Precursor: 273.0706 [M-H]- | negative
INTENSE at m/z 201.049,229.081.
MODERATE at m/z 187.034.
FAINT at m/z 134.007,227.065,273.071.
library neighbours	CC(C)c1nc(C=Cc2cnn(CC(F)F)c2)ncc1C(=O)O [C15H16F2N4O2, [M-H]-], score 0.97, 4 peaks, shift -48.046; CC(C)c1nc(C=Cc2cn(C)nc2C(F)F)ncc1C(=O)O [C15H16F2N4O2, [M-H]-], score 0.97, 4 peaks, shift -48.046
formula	C14H14N2O2S
fragments	229.081 C13H13N2S-, 201.049 C11H9N2S-, 187.034 C10H7N2S-
groups	carboxylic acid, thiophene, pyrimidine
smiles	CC(C)c1nc(C=Cc2cccs2)ncc1C(=O)O
name	4-(propan-2-yl)-2-[2-(thiophen-2-yl)ethenyl]pyrimidine-5-carboxylic acid
instrument	Bruker timsTOF Pro 2
collision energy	20 eV
ccs	172.3
